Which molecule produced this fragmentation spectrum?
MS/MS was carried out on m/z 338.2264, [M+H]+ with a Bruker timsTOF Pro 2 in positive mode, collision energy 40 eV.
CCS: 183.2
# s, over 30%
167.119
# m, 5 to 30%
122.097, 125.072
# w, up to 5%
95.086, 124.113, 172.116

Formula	C18H31N3OS
Smiles	C1(CNC(=O)N2CCSC3(CCCCC3)C2)CCN(C2CC2)C1
